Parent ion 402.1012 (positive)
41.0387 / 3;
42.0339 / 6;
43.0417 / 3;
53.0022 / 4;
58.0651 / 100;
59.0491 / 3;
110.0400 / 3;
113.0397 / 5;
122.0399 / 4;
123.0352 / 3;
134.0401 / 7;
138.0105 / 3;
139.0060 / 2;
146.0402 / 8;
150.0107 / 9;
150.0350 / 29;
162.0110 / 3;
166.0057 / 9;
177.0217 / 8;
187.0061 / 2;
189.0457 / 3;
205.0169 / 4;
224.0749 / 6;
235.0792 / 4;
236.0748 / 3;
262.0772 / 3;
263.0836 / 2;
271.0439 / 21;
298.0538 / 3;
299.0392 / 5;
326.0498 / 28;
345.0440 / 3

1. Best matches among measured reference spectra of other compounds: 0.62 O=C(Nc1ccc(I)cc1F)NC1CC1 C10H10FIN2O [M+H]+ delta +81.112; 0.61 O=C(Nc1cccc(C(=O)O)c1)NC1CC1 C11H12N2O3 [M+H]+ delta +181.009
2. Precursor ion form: [M+H]+
3. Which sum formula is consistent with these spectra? C20H17ClFN3O3
4. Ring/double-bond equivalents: 13
5. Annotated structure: CC(CO)NC(=O)c1cc(-c2ccc(Cl)cc2)nn(-c2cccc(F)c2)c1=O
6. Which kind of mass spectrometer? Orbitrap ID-X
7. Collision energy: NCE 60%
